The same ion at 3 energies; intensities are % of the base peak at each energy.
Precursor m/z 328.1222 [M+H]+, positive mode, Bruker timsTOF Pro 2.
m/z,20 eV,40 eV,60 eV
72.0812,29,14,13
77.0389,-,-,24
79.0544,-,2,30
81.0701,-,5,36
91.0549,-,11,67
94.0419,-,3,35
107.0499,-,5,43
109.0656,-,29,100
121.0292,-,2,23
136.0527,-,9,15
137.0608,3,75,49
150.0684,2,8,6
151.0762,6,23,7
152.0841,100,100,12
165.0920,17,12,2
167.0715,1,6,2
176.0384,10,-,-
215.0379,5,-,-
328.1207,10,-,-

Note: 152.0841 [C9H12O2+] is the top peak at low CE, replaced by 109.0656 [C7H9O+] once the energy is high.
{"formula": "C15H21NO5S", "smiles": "COc1cc(C)c(S(=O)(=O)CC(=O)N(C)C2CC2)cc1OC", "name": "N-cyclopropyl-2-(4,5-dimethoxy-2-methylbenzenesulfonyl)-N-methylacetamide"}
